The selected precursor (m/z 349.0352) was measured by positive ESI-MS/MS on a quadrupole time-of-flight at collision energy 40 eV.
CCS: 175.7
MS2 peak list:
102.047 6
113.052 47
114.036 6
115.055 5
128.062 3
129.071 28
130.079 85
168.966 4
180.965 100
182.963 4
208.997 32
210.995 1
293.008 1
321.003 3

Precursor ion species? [M+H]+. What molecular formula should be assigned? C16H14BrFN2O. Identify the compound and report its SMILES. O=C(Nc1ccncc1F)C1(c2ccc(Br)cc2)CCC1. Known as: 1-(4-bromophenyl)-N-(3-fluoropyridin-4-yl)cyclobutane-1-carboxamide.
